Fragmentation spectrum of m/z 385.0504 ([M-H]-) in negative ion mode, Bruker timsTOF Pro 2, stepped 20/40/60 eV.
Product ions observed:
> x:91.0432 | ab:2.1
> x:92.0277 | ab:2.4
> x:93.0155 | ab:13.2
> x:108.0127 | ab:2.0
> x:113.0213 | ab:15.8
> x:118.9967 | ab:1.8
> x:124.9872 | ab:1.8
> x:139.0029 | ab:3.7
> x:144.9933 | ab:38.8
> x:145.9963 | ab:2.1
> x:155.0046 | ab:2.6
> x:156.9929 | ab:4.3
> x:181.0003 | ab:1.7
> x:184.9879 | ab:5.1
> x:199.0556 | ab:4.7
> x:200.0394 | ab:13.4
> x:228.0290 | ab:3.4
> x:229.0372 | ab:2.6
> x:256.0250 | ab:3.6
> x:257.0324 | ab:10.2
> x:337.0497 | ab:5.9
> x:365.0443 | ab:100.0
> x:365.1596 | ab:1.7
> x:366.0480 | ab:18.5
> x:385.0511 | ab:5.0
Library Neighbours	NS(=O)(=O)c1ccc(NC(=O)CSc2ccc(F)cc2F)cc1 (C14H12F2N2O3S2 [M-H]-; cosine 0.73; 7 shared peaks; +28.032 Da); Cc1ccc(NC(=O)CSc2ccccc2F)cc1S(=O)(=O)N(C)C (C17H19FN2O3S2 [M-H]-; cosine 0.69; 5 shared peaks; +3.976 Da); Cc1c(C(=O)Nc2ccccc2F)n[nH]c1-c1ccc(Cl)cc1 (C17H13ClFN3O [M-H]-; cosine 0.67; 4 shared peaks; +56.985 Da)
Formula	C16H16F2N2O3S2
Fragments	365.0443 C16H14FN2O3S2-, 200.0394 C8H10NO3S-, 184.9879 C8H3F2OS-
Smiles	CN(C)S(=O)(=O)c1cccc(NC(=O)CSc2ccc(F)cc2F)c1
